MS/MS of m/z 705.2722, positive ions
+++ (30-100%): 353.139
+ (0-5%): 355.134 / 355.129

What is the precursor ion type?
[2M+H]+
State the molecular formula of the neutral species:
C14H20N6O3S
Formula, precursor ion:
C28H41N12O6S2+
Which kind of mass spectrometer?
Bruker timsTOF Pro 2
CE:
20 eV
CCS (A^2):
230.5
